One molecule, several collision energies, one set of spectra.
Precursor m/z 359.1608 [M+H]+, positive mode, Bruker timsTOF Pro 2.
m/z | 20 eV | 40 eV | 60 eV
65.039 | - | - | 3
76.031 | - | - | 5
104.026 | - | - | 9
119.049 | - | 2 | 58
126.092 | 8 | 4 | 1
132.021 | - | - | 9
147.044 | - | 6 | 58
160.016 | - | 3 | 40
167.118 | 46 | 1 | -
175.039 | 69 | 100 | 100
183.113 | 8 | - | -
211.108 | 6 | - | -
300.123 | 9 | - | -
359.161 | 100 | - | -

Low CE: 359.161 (C19H23N2O5+) most intense. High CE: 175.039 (C10H7O3+) most intense.
fragments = 175.039 C10H7O3+; 167.118 C9H15N2O+; 147.044 C9H7O2+; 119.049 C8H7O+
formula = C19H22N2O5
smiles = CNC(=O)C12CCOCC1CN(C(=O)c1coc3ccc(OC)cc13)C2
